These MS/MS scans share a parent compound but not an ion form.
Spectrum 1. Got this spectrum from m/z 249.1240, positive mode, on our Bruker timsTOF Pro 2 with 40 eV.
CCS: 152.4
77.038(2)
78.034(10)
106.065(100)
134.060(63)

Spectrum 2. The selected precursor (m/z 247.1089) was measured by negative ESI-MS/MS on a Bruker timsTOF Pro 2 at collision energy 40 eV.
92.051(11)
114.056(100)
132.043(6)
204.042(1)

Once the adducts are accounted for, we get 248.1167 from 249.1240 as [M+H]+, 248.1162 from 247.1089 as [M-H]-.
Formula: C13H16N2O3
Fragments: from the [M-H]- precursor, 114.056 C5H8NO2-; 92.051 C6H6N-
Smiles: O=C(O)C1CCCN1C(=O)CCc1ccccn1
Name: (2R)-1-[3-(pyridin-2-yl)propanoyl]pyrrolidine-2-carboxylic acid
